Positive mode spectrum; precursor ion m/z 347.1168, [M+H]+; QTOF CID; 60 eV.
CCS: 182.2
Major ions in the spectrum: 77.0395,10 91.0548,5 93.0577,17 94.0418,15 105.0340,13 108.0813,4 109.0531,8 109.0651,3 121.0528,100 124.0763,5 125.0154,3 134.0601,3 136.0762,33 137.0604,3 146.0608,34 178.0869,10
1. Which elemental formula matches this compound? C18H19ClN2O3
2. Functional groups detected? amide, methoxy, benzene ring, aryl chloride
3. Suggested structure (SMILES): COc1ccc(CNC(=O)c2cccc(Cl)c2C)cc1NC(C)=O
